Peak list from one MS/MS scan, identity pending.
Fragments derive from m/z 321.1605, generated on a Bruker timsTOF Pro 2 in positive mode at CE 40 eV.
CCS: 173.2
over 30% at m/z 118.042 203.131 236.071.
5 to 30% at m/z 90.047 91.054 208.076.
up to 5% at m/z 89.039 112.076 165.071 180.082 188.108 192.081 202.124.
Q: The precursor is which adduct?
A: [M+H]+
Q: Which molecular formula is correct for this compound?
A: C20H20N2O2
Q: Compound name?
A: 2-{[3-(piperidine-1-carbonyl)phenyl]methoxy}benzonitrile
Q: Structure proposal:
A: N#Cc1ccccc1OCc1cccc(C(=O)N2CCCCC2)c1
